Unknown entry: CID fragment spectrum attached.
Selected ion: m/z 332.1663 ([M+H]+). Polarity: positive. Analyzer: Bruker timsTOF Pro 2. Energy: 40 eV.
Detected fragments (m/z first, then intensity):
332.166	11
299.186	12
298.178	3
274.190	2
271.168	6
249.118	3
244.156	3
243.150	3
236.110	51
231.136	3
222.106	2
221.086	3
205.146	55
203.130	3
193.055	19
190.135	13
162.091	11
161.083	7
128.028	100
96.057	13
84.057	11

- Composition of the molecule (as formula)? C15H21N7S
- Proposed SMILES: CCCCc1c(C)nc2nc(SCc3ncnn3C)nn2c1C
